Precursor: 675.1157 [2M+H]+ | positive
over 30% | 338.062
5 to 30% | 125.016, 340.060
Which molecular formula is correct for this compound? C16H16ClNO3S
Which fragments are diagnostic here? 125.016 = chlorobenzyl
Top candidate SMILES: CN(Cc1cccc(Cl)c1)C(=O)c1cccc(S(C)(=O)=O)c1
MS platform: Bruker timsTOF Pro 2
CE: 40 eV
Collision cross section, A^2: 243.7
